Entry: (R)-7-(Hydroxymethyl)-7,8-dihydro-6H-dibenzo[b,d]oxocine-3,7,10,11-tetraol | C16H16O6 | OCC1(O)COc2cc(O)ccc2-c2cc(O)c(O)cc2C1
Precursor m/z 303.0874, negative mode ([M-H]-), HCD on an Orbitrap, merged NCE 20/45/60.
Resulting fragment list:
(303.0866 1.00) "C16H15O6-"; (231.0656 0.18) "C13H11O4-"; (230.0576 0.10) "C13H10O4-"; (215.0343 0.07) "C12H7O4-"; (229.0499 0.06) "C13H9O4-"; (243.0655 0.06) "C14H11O4-"; (213.0551 0.05) "C13H9O3-"; (216.0421 0.04) "C12H8O4-"
